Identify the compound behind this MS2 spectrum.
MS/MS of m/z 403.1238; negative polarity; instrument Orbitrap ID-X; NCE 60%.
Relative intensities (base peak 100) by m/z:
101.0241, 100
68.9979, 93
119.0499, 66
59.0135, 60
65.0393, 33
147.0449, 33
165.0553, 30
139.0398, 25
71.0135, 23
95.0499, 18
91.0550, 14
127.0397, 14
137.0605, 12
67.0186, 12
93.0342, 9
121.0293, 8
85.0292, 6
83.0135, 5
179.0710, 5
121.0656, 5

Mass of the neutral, [M-H]- basis: 403.1238 + 1.0073 = 404.1311 Da
Entry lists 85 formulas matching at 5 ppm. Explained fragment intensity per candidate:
C22H26ClO3P +0.7 ppm, 100%
C16H19F3N4O5 +0.8 ppm, 100%
C14H16N10O5 +1.4 ppm, 100%
C17H24O11 -1.9 ppm, 100%
Result: C17H24O11 (-1.9 ppm, RDBE 6). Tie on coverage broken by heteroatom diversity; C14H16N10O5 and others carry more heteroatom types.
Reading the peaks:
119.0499 C8H7O-, loss of C9H16O10
101.0241 C4H5O3-, loss of C13H18O8
68.9979 C3HO2-, loss of C14H22O9
65.0393 C5H5-, loss of C12H18O11
59.0135 C2H3O2-, loss of C15H20O9; acetate or sugar cross-ring ion
Here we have 11-Methylforsythide, C17H24O11, whose SMILES is COC(=O)C1=COC(OC2OC(CO)C(O)C(O)C2O)C2C(C(=O)O)CCC12.
State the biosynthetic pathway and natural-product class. Terpenoids / Monoterpenoids
